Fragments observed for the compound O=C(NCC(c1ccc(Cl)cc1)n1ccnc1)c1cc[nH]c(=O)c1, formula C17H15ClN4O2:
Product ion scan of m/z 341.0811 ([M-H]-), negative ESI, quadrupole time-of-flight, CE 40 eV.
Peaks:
191.0374 [999] [C10H8ClN2-]
94.0297 [543] [C5H4NO-]
111.0000 [468] [C6H4Cl-]
137.0350 [316] [C6H5N2O2-]
155.0608 [133] [C10H7N2-]
273.0441 [115] [C14H10ClN2O2-]
149.0345 [94] [C7H5N2O2-]
93.0234 [64]
137.0449 [45]
133.0389 [41] [C7H5N2O-]
148.0268 [32]
258.0252 [29]
164.0259 [25]
341.0773 [25] [C17H14ClN4O2-]
CCS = 188.8
